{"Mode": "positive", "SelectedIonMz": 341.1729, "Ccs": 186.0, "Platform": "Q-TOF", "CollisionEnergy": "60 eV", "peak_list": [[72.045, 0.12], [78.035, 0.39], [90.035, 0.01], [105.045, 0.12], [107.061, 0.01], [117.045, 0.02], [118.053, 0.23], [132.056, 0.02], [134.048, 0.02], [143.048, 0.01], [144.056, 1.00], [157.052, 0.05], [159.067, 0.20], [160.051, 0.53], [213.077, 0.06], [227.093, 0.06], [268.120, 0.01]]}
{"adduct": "[M+H]+", "formula": "C17H20N6O2", "smiles": "CN(C)C(=O)N1CCC(c2nc(-c3cnc4ccccn34)no2)CC1"}
